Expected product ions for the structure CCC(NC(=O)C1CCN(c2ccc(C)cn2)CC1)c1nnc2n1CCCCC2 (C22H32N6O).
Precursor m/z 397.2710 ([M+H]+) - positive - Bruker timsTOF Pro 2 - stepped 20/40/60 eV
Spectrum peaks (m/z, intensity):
S [30-100%]: 397.271 / 203.118 / 121.076 | M [5-30%]: 195.161 / 178.134 / 175.123 / 147.092 / 138.103
Collision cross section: 193.3
